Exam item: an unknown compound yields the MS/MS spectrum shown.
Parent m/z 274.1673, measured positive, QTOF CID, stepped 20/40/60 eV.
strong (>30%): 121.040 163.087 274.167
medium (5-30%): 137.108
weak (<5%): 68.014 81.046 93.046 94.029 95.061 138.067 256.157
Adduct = [M+H]+
Formula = C14H19N5O
Smiles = Cc1n[nH]c(C)c1NC(=O)c1cnn2c1CC(C)CC2
Name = N-(3,5-dimethyl-1H-pyrazol-4-yl)-5-methyl-4H,5H,6H,7H-pyrazolo[1,5-a]pyridine-3-carboxamide
